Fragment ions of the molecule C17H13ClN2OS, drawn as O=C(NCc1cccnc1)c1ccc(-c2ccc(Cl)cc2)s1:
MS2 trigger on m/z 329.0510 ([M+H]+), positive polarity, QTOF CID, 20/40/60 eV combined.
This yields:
**high (over 30%)** 149.016,220.983 [C11H6ClOS+],329.051 [C17H14ClN2OS+]
**mid (5 to 30%)** 92.050 [C6H6N+],192.988 [C10H6ClS+]
**low (up to 5%)** 311.040 [C17H12ClN2S+]
Ion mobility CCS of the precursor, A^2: 187.3
